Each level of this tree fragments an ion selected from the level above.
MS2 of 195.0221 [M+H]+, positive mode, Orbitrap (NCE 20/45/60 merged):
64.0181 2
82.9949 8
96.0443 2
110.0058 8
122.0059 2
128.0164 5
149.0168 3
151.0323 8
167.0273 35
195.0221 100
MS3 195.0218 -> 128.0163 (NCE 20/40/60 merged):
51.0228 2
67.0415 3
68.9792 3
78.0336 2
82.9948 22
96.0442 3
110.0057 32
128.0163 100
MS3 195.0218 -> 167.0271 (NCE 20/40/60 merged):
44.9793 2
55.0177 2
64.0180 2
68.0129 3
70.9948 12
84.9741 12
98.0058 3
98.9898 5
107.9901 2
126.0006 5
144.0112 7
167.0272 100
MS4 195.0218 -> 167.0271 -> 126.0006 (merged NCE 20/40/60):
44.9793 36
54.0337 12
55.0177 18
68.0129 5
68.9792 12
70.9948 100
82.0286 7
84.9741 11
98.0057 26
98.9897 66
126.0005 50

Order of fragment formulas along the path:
C8H7N2O2S+ -(CO)-> C7H7N2OS+ -(C2H3N)-> C5H4NOS+
Formula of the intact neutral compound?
C8H6N2O2S
Structure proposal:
Cc1nsc2ncc(C(=O)O)cc12
